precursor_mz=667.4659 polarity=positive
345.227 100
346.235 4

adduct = [2M+Na]+
formula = C17H30N4O2
fragments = 345.227 C17H30N4NaO2+
instrument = Bruker timsTOF Pro 2
collision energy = 20 eV
